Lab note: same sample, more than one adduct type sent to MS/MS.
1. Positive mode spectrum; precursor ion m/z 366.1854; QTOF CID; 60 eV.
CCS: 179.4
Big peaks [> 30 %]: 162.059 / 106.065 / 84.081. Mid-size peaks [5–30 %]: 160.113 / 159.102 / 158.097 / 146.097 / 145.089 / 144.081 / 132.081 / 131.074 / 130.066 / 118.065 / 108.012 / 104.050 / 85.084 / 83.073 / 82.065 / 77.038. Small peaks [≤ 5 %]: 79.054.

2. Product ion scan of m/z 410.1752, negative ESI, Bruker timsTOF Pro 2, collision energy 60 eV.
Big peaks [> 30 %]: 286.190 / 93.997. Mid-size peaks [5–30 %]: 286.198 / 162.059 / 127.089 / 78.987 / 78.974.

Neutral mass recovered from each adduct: 365.1781 from 366.1854 as [M+H]+; 365.1770 from 410.1752 as [M+HCOO]-.
Question: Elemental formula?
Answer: C18H27N3O3S
Question: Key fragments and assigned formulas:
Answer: from the [M+HCOO]- precursor, 286.190 C17H24N3O-, 162.059 C6H12NO2S-, 127.089 C6H11N2O-, 93.997 CH4NO2S-, 78.987 CH3O2S-
Question: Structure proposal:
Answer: CS(=O)(=O)N1CCC(C(=O)NCC2CCN(c3ccccc3)C2)CC1
